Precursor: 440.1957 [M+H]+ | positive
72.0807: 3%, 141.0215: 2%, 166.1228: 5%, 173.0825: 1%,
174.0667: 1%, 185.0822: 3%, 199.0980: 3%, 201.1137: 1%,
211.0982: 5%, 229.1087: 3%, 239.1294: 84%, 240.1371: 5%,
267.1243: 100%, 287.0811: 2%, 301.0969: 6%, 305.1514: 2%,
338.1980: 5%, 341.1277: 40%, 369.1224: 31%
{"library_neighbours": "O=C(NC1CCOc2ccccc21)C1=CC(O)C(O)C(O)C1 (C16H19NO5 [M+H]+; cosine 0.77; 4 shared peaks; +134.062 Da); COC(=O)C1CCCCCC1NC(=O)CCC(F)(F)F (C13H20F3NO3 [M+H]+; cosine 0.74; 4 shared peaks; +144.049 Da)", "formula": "C22H26ClN7O", "neutral_losses": "C4H9N (pyrrolidine) to 369.1224", "rdbe": "13", "smiles": "O=C(C1CCCN(c2ccc3[nH]c(C4(n5cc(Cl)cn5)CC4)nc3n2)C1)N1CCCC1", "instrument": "Orbitrap ID-X", "collision_energy": "NCE 45%"}
